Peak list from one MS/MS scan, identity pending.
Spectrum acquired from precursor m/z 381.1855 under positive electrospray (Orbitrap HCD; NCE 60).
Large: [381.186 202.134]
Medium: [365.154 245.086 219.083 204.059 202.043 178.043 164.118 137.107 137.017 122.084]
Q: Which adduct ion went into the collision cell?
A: [M+H]+
Q: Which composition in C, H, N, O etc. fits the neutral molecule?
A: C20H24N6S
Q: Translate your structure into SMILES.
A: CC(C)(C)c1ccc(N2CC3CN(c4nc5cnccc5s4)CC3C2)nn1
